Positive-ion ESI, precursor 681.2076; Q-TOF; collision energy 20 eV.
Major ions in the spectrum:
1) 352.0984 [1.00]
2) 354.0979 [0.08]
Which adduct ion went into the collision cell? [2M+Na]+
Molecular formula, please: C18H19NO3S
Fragment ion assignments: 352.0984 C18H19NNaO3S+
